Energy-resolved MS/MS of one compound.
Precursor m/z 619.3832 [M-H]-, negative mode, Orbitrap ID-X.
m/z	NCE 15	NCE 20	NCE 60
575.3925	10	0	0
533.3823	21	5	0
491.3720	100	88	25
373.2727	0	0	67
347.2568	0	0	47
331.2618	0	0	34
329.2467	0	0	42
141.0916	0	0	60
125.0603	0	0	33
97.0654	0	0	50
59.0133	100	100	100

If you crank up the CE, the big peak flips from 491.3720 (C30H51O5-) to 59.0133 (C2H3O2-).
Which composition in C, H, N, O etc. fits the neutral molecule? C35H56O9. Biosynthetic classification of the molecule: Terpenoids / Triterpenoids / Dammarane and Protostane triterpenoids. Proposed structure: C=C(C)C(O)CCC(C)(O)C1(O)CCC2(C)C1C(OC(C)=O)CC1C3(C)CCC(OC(=O)CC(=O)O)C(C)(C)C3CCC12C.
